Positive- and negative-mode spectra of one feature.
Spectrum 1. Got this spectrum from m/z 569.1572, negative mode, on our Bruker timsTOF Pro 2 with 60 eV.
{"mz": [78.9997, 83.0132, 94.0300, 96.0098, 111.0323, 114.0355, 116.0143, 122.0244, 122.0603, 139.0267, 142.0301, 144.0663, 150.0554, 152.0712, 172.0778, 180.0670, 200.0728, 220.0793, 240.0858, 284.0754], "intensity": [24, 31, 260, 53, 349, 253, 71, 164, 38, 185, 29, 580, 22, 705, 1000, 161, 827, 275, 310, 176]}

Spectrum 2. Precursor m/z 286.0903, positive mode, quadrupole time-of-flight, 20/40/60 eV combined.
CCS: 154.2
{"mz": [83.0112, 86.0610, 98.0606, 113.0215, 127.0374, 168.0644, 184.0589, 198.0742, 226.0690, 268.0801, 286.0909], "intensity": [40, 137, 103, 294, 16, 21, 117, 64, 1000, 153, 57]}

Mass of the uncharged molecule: 285.0822 from 569.1572 as [2M-H]-, 285.0830 from 286.0903 as [M+H]+.
Candidate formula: C10H14F3NO5
Note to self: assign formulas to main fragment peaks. from the [M+H]+ precursor, 268.0801 C10H13F3NO4+; 226.0690 C8H11F3NO3+; 184.0589 C6H9F3NO2+; 113.0215 C3H4F3O+; 86.0610 C4H8NO+
Inferred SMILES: O=C(O)CC1COCCN1C(=O)COCC(F)(F)F
